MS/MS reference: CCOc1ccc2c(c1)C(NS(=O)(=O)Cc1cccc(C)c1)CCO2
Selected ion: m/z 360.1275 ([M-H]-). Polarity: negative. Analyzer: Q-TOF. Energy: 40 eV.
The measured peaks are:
134.024; 100
135.032; 88
303.056; 51 = C15H13NO4S-
164.071; 37 = C9H10NO2-
133.017; 21
63.961; 7 = O2S-
162.056; 6 = C9H8NO2-
169.033; 6 = C8H9O2S-
332.096; 4 = C17H18NO4S-
Collision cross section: 185.1
